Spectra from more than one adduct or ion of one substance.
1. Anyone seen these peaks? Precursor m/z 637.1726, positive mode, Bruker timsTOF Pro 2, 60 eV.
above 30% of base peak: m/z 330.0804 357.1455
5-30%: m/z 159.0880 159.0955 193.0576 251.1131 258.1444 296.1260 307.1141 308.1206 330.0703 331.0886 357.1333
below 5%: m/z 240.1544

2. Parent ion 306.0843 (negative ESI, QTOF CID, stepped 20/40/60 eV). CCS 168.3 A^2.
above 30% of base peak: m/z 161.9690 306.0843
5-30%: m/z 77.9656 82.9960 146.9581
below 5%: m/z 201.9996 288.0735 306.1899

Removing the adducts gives 307.0917 from 637.1726 as [2M+Na]+, 307.0916 from 306.0843 as [M-H]-.
formula: C12H21NO4S2
fragments: from the [M-H]- precursor, 161.9690 C4H4NO2S2-, 146.9581 C4H3O2S2-, 82.9960 C4H3S-, 77.9656 NO2S-
smiles: CC(C)(C)C(O)CC(CO)NS(=O)(=O)c1cccs1
